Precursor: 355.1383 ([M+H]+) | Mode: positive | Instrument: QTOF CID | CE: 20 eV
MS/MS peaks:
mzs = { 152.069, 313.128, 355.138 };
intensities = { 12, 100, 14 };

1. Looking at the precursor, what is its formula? C16H18F3N4O2+
2. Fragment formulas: 313.128 C14H16F3N4O+, 152.069 C6H9F3N+
3. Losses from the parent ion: C2H2O (ketene) to 313.128
4. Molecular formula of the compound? C16H17F3N4O2
5. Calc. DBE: 9
6. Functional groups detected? amide; nitrile; pyridine; piperidine; trifluoromethyl
7. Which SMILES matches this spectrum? O=C(C)N1CC(NC(=O)c2ccc(C#N)c(C)n2)CCC1C(F)(F)F
8. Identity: N-[1-acetyl-6-(trifluoromethyl)piperidin-3-yl]-5-cyano-6-methylpyridine-2-carboxamide
